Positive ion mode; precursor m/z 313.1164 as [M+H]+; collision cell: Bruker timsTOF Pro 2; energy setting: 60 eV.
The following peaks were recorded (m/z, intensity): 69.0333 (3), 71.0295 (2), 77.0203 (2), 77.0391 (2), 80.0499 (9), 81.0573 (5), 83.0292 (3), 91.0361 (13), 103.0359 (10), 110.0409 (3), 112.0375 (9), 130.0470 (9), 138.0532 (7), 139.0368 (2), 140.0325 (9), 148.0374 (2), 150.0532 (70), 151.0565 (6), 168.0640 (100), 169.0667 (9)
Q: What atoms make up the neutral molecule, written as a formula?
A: C15H15F3N2O2
Q: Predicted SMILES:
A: C1N(Cc2cc(-c3ccccc3)on2)CCC1(O)C(F)(F)F
